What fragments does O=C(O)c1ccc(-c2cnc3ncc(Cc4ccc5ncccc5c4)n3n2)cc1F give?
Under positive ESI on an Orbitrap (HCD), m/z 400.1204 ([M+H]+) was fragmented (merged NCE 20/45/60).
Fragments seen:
Mid (5–30 %): 143.0726 166.0648 167.0727 169.0758 181.0758 208.0867 382.1096
High (> 30 %): 400.1202
